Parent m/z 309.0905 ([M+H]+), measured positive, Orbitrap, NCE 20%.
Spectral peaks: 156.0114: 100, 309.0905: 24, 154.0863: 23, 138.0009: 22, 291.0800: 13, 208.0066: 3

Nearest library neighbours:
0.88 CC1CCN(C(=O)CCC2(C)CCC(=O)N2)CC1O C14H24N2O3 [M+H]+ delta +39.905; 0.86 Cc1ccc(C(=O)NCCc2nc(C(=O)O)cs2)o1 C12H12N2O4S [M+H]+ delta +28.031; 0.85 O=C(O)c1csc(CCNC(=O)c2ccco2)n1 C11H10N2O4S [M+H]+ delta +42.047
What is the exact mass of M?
308.0831
Candidate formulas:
C14H16N2O4S (+0.5 ppm), C11H14F2N2O6 (+4.0 ppm), C11H14F6O3 (-4.8 ppm); 36 CHNOPSFCl formulas within 5 ppm
Q: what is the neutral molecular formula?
C14H16N2O4S
What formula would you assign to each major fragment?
291.0800 C14H15N2O3S+, 208.0066 C9H6NO3S+, 156.0114 C6H6NO2S+, 154.0863 C8H12NO2+, 138.0009 C6H4NOS+
Which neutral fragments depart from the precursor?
H2O (water) to 291.0800
Key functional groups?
carboxylic acid; imide; thioether; pyridine
What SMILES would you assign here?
CCCCN1C(=O)CC(Sc2ncccc2C(=O)O)C1=O
What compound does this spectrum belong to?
2-[(1-butyl-2,5-dioxo-3-pyrrolidinyl)sulfanyl]nicotinic acid
